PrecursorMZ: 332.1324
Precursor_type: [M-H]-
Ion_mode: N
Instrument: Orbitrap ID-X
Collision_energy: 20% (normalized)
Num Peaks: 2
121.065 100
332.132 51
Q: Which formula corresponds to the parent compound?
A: C18H23NO3S
Q: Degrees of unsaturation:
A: 8
Q: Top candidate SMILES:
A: CCc1ccc(OCCS(=O)(=O)Nc2cccc(C)c2C)cc1
